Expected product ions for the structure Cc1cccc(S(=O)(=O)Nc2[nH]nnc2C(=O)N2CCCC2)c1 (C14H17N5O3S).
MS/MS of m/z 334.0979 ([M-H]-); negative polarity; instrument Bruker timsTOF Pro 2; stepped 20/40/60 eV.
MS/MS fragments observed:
+++ (above 30% of base peak): 155.0171 [C7H7O2S-] / 334.0977 [C14H16N5O3S-]
++ (5-30%): 195.0231 / 91.0545 [C7H7-] / 263.0244 [C10H7N4O3S-]
+ (below 5%): 107.0494 / 170.0280 [C7H8NO2S-]
Collision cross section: 176.7
